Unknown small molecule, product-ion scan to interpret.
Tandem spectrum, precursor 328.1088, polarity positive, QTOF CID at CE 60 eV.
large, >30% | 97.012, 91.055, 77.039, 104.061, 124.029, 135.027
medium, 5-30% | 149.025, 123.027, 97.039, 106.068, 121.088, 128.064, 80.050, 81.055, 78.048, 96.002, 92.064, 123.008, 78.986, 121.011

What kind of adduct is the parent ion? [M+Na]+
Molecular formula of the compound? C15H19N3O2S
Propose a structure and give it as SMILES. CN(Cc1ncon1)C(=O)C1(c2cccs2)CCCCC1
